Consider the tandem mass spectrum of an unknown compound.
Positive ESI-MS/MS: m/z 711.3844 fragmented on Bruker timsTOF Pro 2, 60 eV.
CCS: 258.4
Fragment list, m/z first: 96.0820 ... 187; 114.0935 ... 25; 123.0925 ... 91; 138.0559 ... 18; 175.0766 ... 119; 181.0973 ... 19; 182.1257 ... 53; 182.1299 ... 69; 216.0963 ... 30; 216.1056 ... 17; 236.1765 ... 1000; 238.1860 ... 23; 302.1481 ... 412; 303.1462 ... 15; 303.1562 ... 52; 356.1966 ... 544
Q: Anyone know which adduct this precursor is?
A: [2M+H]+
Q: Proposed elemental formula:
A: C20H25N3O3
Q: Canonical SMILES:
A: O=C(NC1CC(Cn2ccnc2)CC1O)c1ccccc1OCC1CC1
